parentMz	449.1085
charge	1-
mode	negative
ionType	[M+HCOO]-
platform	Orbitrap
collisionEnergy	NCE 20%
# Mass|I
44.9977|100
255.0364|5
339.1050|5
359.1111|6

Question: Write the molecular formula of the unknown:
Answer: C19H15F3N4O3
Question: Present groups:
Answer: carboxylic acid, primary amine, benzene ring, pyridine, pyrrolidine, aryl fluoride
Question: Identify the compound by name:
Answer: Tosufloxacin
Question: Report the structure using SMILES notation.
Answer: c1(F)ccc(-n2cc(C(=O)O)c(=O)c3cc(F)c(N4CCC(N)C4)nc32)c(F)c1
